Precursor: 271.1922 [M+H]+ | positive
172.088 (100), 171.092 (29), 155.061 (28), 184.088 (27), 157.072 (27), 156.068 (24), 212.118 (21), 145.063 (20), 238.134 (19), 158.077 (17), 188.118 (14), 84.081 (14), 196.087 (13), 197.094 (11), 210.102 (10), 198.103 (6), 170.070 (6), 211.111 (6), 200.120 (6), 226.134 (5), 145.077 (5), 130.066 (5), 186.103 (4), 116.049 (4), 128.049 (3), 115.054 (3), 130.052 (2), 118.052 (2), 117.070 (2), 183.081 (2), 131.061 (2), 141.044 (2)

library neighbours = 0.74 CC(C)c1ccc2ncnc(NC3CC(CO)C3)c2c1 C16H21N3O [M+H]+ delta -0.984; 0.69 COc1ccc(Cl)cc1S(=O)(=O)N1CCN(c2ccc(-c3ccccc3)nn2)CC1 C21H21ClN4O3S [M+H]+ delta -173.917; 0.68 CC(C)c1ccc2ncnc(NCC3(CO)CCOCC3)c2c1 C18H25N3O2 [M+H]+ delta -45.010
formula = C16H22N4
precursor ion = C16H23N4+
fragments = 172.088 C10H10N3+, 171.092 C11H11N2+, 155.061 C10H7N2+
diagnostic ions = 84.081 = tetrahydropyridinium (piperidine type)
groups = primary amine, benzene ring, piperidine, pyrimidine
smiles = CC(C)c1ccc2ncnc(N3CCCC(N)C3)c2c1
name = 1-[6-(propan-2-yl)quinazolin-4-yl]piperidin-3-amine
instrument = Bruker timsTOF Pro 2
collision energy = 60 eV
ccs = 166.0
